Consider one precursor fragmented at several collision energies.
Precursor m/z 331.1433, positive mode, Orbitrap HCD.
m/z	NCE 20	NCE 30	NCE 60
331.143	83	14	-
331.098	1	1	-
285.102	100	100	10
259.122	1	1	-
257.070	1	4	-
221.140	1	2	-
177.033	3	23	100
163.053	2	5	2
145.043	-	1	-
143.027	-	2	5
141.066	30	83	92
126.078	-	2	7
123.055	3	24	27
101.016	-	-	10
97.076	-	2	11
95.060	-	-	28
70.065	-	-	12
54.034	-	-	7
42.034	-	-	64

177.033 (C5H9N2O3S+) becomes the base peak at high energy, while 285.102 (C11H17N4O3S+) holds that role at low energy.
- Precursor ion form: [M+H]+
- Which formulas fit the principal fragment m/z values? 285.102 C11H17N4O3S+, 177.033 C5H9N2O3S+, 141.066 C6H9N2O2+, 123.055 C6H7N2O+, 97.076 C5H9N2+, 95.060 C5H7N2+, 70.065 C4H8N+, 42.034 C2H4N+
- What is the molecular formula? C13H22N4O4S
- SMILES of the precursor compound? CCOC(=O)N1CCCN(S(=O)(=O)c2cn(C)c(C)n2)CC1
